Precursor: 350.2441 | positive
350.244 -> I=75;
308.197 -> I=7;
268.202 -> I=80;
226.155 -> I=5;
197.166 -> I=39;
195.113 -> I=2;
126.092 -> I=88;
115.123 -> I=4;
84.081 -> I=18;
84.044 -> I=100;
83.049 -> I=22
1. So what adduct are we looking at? [M+H]+
2. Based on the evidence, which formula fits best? C19H31N3O3
3. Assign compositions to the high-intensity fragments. 308.197 C16H26N3O3+, 268.202 C14H26N3O2+, 226.155 C11H20N3O2+, 197.166 C11H21N2O+, 126.092 C7H12NO+, 84.081 C5H10N+, 84.044 C4H6NO+, 83.049 C5H7O+
4. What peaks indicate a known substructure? 84.081 = tetrahydropyridinium (piperidine type)
5. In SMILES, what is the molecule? CC1CC1C(=O)N(C)C1CCCN(C(=O)C2CCC(=O)N2C(C)C)C1
6. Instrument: Bruker timsTOF Pro 2
7. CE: 20/40/60 eV combined
8. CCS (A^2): 187.8
